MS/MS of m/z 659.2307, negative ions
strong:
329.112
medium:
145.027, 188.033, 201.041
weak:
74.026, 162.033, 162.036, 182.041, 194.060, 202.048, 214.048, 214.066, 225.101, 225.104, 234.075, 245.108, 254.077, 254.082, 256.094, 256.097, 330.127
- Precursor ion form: [2M-H]-
- Which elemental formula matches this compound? C15H17F3N2O3
- Can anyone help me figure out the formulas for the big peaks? 329.112 C15H16F3N2O3-, 202.048 C9H7F3NO-, 188.033 C8H5F3NO-
- Identify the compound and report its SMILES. CC1(NCC(=O)O)CCN(C(=O)c2cccc(C(F)(F)F)c2)C1
- Instrument: Bruker timsTOF Pro 2
- CE: 60 eV
- CCS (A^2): 242.8
